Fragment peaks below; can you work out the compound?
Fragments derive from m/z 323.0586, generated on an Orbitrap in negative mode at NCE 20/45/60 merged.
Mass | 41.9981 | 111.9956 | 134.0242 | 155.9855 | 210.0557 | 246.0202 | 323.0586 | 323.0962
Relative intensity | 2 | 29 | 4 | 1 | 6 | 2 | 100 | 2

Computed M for [M-H]-: 323.0586 + 1.0073 = 324.0659
Accurate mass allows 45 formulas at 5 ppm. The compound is C18H13ClN2O2 (-2.1 ppm, 13 rings plus double bonds).
Proposed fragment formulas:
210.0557 C13H8NO2-, loss of C5H4ClN
134.0242 C7H4NO2-, loss of C11H8ClN
111.9956 C5H3ClN-, loss of C13H9NO2
Product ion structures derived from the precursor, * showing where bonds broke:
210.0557 *C(=O)Nc1ccc(Oc2ccccc2)cc1
134.0242 *Oc1ccc(NC(*)=O)cc1
111.9956 *c1ccnc(Cl)c1
Everything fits 2-chloro-N-(4-phenoxyphenyl)isonicotinamide, C18H13ClN2O2, SMILES O=C(Nc1ccc(Oc2ccccc2)cc1)c1ccnc(Cl)c1.
